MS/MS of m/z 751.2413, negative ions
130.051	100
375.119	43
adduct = [2M-H]-
formula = C16H19F3N2O5
smiles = c1(C(COC)NC(=O)N2CCOC(C(=O)O)C2)cccc(C(F)(F)F)c1
instrument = Bruker timsTOF Pro 2
collision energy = 40 eV
ccs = 251.8
